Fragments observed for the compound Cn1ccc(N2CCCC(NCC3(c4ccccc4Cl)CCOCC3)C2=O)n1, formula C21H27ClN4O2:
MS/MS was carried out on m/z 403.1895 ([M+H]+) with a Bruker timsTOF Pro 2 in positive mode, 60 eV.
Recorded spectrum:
dominant (over 30%) | 125.016,150.103
intermediate (5 to 30%) | 108.056,128.062,129.070,130.078,177.114
